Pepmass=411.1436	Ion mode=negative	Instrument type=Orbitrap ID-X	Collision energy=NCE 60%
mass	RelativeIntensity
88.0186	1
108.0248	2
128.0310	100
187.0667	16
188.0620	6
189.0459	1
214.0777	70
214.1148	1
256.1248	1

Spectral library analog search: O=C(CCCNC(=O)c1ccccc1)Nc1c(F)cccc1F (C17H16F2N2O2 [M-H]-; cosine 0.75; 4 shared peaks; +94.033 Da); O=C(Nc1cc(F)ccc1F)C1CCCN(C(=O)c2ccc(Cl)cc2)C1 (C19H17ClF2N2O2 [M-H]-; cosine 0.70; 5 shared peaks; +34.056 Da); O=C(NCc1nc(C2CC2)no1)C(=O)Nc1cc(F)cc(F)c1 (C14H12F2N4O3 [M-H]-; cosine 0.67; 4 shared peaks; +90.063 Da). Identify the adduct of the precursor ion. [M-H]-. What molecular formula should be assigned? C22H19F3N4O. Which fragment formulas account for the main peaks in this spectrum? 214.0777 C12H9FN3-. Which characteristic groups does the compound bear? amide, benzene ring, piperidine, pyrimidine, aryl fluoride. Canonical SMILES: O=C(Nc1cc(F)cc(F)c1)C1CCCN(c2ccnc(-c3ccc(F)cc3)n2)C1.
